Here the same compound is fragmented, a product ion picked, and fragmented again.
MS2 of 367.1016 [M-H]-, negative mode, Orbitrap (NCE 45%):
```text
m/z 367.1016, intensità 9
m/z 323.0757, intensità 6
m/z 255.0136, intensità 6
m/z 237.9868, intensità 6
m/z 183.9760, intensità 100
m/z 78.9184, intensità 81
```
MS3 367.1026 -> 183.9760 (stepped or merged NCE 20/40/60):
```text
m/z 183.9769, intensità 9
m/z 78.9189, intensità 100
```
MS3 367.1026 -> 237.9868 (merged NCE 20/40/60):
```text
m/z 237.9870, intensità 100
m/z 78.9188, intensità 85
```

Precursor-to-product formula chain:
C17H24BrN2O2- -(C10H17NO2)-> C7H7BrN-
C17H24BrN2O2- -(C7H15NO)-> C10H9BrNO-
1. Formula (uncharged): C17H25BrN2O2
2. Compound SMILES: Cc1cc(NC(=O)C(C)N2CCCC(C(C)O)C2)ccc1Br
